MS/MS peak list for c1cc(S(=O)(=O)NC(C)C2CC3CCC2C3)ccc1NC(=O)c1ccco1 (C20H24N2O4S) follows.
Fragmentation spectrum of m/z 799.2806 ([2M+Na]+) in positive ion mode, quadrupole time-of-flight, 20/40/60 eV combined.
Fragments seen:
- 411.1347 ... 100 <C20H24N2NaO4S+>
- 267.0434 ... 31 <C11H11N2O4S+>
- 123.1182 ... 4 <C9H15+>
- 123.1153 ... 5
- 81.0693 ... 3 <C6H9+>
CCS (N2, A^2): 293.5
